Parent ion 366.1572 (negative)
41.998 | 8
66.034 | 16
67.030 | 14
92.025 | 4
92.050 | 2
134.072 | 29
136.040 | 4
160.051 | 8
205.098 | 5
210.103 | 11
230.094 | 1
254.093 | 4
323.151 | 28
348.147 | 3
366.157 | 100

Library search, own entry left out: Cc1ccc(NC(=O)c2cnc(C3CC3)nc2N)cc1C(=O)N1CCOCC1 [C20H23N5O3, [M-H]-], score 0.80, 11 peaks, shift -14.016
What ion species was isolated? [M-H]-
From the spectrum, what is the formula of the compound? C19H21N5O3
Write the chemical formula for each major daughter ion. 323.151 C18H19N4O2-; 210.103 C13H12N3-; 134.072 C7H8N3-; 66.034 C4H4N-; 41.998 CNO-
Neutral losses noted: CHNO (isocyanic acid) to 323.151
Substructure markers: 41.998 = cyanate
Q: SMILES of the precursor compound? c1(N)nc(C2CC2)ncc1C(=O)Nc1cccc(C(=O)N2CCOCC2)c1
Which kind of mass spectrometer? Orbitrap ID-X
CE: merged NCE 20/45/60
